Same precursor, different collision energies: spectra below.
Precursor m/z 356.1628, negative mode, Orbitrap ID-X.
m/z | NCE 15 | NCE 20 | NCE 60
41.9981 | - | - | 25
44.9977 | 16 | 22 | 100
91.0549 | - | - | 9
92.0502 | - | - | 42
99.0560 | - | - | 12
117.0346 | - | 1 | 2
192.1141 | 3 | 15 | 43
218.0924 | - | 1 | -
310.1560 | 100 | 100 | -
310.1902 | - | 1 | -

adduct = [M+HCOO]-
fragments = 310.1560 C18H20N3O2-; 192.1141 C10H14N3O-; 99.0560 C4H7N2O-; 92.0502 C6H6N-; 41.9981 CNO-
formula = C18H21N3O2
smiles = Cc1ccc(C(=O)NCCCNC(=O)Cc2ccccc2)cn1
name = 6-Methyl-N-(3-phenylacetylamino-propyl)-nicotinamide
